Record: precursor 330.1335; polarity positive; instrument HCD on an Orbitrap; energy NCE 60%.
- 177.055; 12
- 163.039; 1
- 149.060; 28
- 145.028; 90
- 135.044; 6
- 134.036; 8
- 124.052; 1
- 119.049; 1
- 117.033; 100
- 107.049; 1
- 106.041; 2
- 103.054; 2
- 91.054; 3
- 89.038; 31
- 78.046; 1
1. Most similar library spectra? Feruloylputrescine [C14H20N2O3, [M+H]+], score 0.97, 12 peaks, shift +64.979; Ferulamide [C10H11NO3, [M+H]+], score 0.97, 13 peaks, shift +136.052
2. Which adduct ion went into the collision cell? [M+H]+
3. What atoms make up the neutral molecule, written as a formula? C18H19NO5
4. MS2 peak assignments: 145.028 C9H5O2+, 117.033 C8H5O+, 89.038 C7H5+
5. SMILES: N(CC(O)c1ccc(O)cc1)C(=O)C=Cc1ccc(O)c(OC)c1
6. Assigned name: N-trans-Feruloyloctopamine
7. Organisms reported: Solanum melongena, Caroxylon tetrandrum, Solanum tuberosum, among others
